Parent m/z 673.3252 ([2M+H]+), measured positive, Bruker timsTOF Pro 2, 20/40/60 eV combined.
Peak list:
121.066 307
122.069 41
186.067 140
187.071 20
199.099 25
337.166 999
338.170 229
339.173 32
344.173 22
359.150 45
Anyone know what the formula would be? C19H20N4O2. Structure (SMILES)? Cn1cnc(-c2ccc(C(=O)N(C)Cc3cccc(OC)c3)cc2)n1.
